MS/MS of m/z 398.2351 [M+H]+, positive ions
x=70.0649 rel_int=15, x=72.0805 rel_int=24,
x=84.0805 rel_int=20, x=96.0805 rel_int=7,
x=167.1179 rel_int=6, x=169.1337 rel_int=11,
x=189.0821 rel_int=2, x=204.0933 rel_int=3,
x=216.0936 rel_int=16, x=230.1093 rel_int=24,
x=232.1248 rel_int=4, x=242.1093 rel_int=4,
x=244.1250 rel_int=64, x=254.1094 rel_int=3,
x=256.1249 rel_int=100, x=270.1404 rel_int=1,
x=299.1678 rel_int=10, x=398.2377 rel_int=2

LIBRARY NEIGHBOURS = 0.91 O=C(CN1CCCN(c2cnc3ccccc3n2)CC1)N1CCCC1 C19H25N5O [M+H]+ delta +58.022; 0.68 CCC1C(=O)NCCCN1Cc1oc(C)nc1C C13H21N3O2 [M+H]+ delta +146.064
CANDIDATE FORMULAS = C22H28FN5O (+0.1 ppm), C24H32ClN3 (-1.6 ppm), C14H35N7O2S2 (-3.9 ppm); 23 CHNOPSFCl formulas within 5 ppm
FORMULA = C22H28FN5O
FRAGMENTS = 256.1249 C15H15FN3+; 244.1250 C14H15FN3+; 72.0805 C4H10N+
SMILES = O=C(CN1CCCN(c2ccnc(Cc3ccc(F)cc3)n2)CC1)N1CCCC1
INSTRUMENT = Orbitrap ID-X
COLLISION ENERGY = NCE 45%
